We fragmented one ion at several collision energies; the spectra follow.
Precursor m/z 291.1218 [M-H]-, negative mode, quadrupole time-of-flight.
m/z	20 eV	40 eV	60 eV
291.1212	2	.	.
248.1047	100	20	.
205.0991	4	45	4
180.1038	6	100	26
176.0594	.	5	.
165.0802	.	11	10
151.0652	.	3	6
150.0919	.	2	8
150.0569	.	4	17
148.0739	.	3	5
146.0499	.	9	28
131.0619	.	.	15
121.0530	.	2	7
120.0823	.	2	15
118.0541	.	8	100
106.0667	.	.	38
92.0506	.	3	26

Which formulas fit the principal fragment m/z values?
205.0991 C11H13N2O2-, 180.1038 C10H14NO2-, 150.0569 C8H8NO2-, 120.0823 C8H10N-, 106.0667 C7H8N-, 92.0506 C6H6N-
Determine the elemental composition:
C12H16N6O3
What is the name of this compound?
methyl 2-methyl-4-propyl-5-[(1H-1,2,3,4-tetrazol-5-yl)carbamoyl]-1H-pyrrole-3-carboxylate
Top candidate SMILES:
[nH]1nnnc1NC(=O)c1[nH]c(C)c(C(=O)OC)c1CCC
